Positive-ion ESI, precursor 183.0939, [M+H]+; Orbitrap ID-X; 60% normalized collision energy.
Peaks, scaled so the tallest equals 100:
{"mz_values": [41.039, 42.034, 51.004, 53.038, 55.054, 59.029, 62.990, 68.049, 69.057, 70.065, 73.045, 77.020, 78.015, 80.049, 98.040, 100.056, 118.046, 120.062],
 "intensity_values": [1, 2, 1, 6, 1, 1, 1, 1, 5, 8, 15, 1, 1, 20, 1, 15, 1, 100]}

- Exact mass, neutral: 182.0867
- Ion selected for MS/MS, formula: C6H13F2N2O2+
- Assigned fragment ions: 120.062 C5H8F2N+; 100.056 C5H7FN+; 70.065 C4H8N+; 69.057 C4H7N+
- Which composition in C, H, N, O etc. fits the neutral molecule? C6H12F2N2O2
- What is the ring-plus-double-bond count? 1
- Enter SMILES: NCCCC(N)(C(=O)O)C(F)F
- Record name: Eflornithine
